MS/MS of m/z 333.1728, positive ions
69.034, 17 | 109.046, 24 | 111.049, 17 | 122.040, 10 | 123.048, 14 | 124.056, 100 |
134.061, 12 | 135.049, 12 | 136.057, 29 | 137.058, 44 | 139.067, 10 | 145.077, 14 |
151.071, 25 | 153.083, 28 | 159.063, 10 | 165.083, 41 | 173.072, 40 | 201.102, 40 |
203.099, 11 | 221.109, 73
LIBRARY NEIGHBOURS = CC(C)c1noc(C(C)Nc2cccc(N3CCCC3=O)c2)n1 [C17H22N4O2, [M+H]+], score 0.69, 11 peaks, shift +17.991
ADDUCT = [M+H]+
CANDIDATE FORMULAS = C17H21FN4O2 (+2.0 ppm), C17H29FOS2 (+3.4 ppm), C19H24O5 (+9.5 ppm); 40 CHNOPSFCl formulas within 10 ppm
FORMULA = C17H21FN4O2
PRECURSOR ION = C17H22FN4O2+
DIAGNOSTIC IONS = 109.046 = fluorobenzyl
SMILES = C1CCC(=O)N1c1cc(NC(C)c2nc(C(C)C)no2)ccc1F
INSTRUMENT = Bruker timsTOF Pro 2
COLLISION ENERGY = 60 eV
CCS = 171.0
